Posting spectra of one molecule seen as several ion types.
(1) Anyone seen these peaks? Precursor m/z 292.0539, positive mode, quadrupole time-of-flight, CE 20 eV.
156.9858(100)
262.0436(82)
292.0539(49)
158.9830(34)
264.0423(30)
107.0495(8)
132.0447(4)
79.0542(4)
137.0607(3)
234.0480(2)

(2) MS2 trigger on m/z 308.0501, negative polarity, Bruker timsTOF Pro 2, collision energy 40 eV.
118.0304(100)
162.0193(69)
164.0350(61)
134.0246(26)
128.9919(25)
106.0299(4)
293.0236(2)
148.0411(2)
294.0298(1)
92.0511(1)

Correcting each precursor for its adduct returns 309.0572 from 292.0539 as [M+H-H2O]+; 309.0574 from 308.0501 as [M-H]-.
{"formula": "C15H13ClFNO3", "fragments": "from the [M-H]- precursor, 164.0350 C8H6NO3-; 162.0193 C8H4NO3-; 134.0246 C7H4NO2-; 128.9919 C6H3ClF-; 118.0304 C7H4NO-", "smiles": "COc1ccc(NC(=O)c2cccc(Cl)c2F)cc1CO", "name": "3-chloro-2-fluoro-N-[3-(hydroxymethyl)-4-methoxyphenyl]benzamide"}
